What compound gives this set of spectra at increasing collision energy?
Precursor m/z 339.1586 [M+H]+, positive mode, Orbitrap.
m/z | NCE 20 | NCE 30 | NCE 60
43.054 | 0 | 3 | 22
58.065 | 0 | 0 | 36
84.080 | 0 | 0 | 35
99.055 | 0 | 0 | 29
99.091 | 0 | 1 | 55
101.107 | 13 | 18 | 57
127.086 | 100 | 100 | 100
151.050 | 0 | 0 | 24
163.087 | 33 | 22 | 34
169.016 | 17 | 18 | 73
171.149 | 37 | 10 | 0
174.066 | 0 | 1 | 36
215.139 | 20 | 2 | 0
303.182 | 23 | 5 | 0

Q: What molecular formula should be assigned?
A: C16H23ClN4O2
Q: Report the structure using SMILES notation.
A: Cc1c(Cl)cncc1NC(=O)N1CCCN(C(=O)C(C)C)CC1
